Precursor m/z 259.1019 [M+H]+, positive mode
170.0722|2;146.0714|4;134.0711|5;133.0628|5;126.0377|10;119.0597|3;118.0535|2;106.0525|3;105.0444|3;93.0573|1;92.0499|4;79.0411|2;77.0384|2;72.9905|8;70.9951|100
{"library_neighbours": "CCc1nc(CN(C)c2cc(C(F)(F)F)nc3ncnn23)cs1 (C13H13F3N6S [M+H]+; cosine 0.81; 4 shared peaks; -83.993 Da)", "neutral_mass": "258.0939", "candidate_formulas": "C13H14N4S (+2.7 ppm), C11H21Cl2FO (-2.8 ppm), C12H18O4S (+7.9 ppm); 23 CHNOPSFCl formulas within 10 ppm", "formula": "C13H14N4S", "rdbe": "9", "groups": "benzene ring, imidazole, thiazole", "name": "N-[(2-ethyl-1,3-thiazol-4-yl)methyl]-1H-1,3-benzodiazol-2-amine", "smiles": "CCc1nc(CNc2nc3ccccc3[nH]2)cs1", "instrument": "Bruker timsTOF Pro 2", "collision_energy": "60 eV", "ccs": "156.6"}
